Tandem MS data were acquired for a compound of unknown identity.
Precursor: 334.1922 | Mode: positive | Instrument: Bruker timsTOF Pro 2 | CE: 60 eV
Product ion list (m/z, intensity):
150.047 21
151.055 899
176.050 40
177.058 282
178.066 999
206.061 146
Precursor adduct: [M+H]+. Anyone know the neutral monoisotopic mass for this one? 333.1841. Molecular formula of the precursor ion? C21H24N3O+. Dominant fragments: 206.061 C14H8NO+, 178.066 C13H8N+, 177.058 C13H7N+, 176.050 C13H6N+, 151.055 C12H7+. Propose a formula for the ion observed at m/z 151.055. C12H7+. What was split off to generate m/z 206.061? C7H16N2. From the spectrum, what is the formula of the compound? C21H23N3O. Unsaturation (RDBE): 12. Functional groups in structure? amide, tertiary amine, nitrile, benzene ring, piperidine. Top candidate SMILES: N#Cc1ccccc1-c1ccccc1C(=O)N1CCC(N(C)C)CC1.
